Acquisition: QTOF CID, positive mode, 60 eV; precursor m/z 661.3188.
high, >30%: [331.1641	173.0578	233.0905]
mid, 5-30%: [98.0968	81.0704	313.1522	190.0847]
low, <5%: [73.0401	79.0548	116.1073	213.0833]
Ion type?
[2M+H]+
Which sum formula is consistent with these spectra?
C16H21F3N2O2
Compound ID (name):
3-{[2-methyl-4-(trifluoromethyl)phenyl]methyl}-1-[(1r,4r)-4-hydroxycyclohexyl]urea
Which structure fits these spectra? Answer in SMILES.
Cc1cc(C(F)(F)F)ccc1CNC(=O)NC1CCC(O)CC1
